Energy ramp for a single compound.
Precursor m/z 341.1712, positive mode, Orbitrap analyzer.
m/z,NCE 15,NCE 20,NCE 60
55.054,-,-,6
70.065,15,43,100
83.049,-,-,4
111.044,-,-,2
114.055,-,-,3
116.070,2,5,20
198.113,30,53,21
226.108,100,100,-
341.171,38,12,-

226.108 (C11H16NO4+) dominates at low energy and 70.065 (C4H8N+) at high energy.
Question: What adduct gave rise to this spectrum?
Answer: [M+H]+
Question: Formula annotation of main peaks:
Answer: 226.108 C11H16NO4+; 198.113 C10H16NO3+; 116.070 C5H10NO2+; 70.065 C4H8N+
Question: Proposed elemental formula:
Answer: C16H24N2O6
Question: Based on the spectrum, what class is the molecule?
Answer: Carboxylic acids and derivatives / Amino acids, peptides, and analogues
Question: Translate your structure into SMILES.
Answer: C(CCC(=O)N1CCCC1C(=O)O)CC(=O)N1CCCC1C(=O)O
Question: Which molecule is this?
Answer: Miridesap
